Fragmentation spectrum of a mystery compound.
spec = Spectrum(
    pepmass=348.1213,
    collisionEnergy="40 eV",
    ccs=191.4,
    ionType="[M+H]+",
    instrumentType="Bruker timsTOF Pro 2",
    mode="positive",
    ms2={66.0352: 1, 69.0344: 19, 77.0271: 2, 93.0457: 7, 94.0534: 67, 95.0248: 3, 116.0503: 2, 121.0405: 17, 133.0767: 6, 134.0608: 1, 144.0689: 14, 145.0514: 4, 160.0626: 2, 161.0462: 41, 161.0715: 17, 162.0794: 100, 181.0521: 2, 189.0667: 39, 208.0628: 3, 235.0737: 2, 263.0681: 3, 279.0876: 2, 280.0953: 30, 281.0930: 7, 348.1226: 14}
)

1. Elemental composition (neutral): C17H13N7O2
2. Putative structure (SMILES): O=C(Nc1cc(-c2nc(-c3cnc4cnccn34)no2)ccn1)C1CC1
